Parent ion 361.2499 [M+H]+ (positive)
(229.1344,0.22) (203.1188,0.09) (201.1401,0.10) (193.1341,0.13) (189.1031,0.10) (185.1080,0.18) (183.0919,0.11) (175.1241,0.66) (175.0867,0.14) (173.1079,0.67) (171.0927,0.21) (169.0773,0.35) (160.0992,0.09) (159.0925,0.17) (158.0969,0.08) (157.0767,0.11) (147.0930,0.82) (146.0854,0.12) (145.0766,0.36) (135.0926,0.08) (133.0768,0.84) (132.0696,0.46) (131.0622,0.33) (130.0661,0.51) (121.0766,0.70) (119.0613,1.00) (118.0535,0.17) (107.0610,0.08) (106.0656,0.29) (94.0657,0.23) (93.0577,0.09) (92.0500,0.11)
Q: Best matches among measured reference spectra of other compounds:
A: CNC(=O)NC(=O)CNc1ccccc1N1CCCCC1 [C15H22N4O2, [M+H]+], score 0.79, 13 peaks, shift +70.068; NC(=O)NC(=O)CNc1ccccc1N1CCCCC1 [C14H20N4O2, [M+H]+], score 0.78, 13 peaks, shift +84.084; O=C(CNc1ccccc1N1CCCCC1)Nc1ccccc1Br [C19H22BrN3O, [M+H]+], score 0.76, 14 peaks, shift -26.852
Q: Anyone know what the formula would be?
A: C21H32N2O3
Q: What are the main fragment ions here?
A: 147.0930 C9H11N2+; 133.0768 C8H9N2+; 119.0613 C7H7N2+
Q: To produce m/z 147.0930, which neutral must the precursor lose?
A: C12H22O3
Q: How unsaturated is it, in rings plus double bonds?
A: 7
Q: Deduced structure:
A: CC(OC1CCCCCC1)C(=O)Nc1ccccc1N1CCC(O)CC1
Q: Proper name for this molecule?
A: 2-(cycloheptyloxy)-N-[2-(4-hydroxypiperidin-1-yl)phenyl]propanamide
Q: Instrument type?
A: Bruker timsTOF Pro 2
Q: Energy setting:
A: 60 eV
